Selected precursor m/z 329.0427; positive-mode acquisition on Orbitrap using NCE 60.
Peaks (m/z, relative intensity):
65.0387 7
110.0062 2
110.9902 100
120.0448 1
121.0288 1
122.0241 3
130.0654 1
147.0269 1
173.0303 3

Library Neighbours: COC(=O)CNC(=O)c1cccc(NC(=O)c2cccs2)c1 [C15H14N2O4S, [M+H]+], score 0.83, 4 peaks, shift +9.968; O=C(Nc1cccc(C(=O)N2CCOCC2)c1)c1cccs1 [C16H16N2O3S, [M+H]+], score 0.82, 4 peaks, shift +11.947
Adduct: [M+H]+
Formula: C16H12N2O2S2
Smiles: O=C(c1cccs1)N1N=C(c2cccs2)CC1c1ccco1
